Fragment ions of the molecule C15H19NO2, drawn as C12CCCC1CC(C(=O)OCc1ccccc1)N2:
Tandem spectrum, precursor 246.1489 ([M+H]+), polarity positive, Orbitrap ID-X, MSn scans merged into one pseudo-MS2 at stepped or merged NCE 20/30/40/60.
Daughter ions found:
91.0540/1.00
65.0384/0.47
246.1490/0.23
63.0228/0.05
51.0229/0.05
200.1433/0.03
110.0962/0.03
